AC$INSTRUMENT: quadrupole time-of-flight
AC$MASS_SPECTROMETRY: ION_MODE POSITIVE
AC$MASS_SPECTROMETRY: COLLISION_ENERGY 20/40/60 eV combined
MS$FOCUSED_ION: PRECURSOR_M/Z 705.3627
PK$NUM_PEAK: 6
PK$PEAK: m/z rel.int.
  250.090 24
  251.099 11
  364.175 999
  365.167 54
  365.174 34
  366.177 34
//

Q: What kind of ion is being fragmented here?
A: [2M+Na]+
Q: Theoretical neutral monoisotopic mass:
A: 341.1852
Q: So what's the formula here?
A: C18H23N5O2
